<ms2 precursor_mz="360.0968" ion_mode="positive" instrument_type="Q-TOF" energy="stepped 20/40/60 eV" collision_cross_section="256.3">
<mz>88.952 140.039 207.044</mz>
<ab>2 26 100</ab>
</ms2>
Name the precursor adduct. [M+H]+
Give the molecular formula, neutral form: C15H13F4N3O3
Candidate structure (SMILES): COc1ccc(C(NC(=O)c2cc3n(n2)CCO3)C(F)(F)F)cc1F
